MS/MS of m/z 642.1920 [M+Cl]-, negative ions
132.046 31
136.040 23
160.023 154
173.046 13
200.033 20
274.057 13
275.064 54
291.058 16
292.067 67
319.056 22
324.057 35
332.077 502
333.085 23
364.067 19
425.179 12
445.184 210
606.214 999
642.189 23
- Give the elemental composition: C32H32F3N5O2S
- Looking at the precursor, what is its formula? C32H32ClF3N5O2S-
- Note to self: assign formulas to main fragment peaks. 606.214 C32H31F3N5O2S-, 160.023 C9H6NS-, 132.046 C8H6NO-
- Compound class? Anilides
- Functional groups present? amide; tertiary amine; benzene ring; pyridine; piperazine; thiophene; trifluoromethyl
- Compound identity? ALW-II-41-27
- Write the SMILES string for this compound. CCN1CCN(Cc2ccc(NC(=O)c3ccc(C)c(NC(=O)c4cncc(-c5cccs5)c4)c3)cc2C(F)(F)F)CC1
- MS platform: Orbitrap ID-X
- CE: NCE 15/20/60 merged
